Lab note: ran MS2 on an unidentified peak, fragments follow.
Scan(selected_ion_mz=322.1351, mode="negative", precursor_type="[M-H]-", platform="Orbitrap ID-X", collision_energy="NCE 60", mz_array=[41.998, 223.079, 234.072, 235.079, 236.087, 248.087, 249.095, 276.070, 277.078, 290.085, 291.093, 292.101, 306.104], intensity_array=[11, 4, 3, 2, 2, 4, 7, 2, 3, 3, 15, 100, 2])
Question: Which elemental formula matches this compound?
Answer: C19H18FN3O
Question: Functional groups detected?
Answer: lactam; secondary amine; benzene ring; indole; aryl fluoride
Question: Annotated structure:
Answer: c12c(-c3ccc(CNC)cc3)[nH]c3cc(F)cc(c13)C(=O)NCC2
Question: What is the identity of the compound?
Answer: Rucaparib
